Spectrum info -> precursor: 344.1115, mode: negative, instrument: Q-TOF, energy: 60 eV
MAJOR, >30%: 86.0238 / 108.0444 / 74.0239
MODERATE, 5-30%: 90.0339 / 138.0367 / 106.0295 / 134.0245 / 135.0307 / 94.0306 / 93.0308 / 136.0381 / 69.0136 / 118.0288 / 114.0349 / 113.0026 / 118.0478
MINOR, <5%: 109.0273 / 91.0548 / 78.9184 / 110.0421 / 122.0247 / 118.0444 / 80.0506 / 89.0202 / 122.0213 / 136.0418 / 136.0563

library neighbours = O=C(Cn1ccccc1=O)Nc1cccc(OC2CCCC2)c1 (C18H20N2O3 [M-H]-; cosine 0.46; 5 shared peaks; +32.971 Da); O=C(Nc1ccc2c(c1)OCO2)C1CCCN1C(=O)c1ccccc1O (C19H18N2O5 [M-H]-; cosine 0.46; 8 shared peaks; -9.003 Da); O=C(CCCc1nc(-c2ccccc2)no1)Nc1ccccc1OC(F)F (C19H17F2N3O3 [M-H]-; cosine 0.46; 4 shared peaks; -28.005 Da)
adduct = [M-H]-
formula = C16H18F3NO4
name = (3S,4S)-1-[2-(2-phenylethoxy)acetyl]-4-(trifluoromethyl)pyrrolidine-3-carboxylic acid
smiles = O=C(O)C1CN(C(=O)COCCc2ccccc2)CC1C(F)(F)F
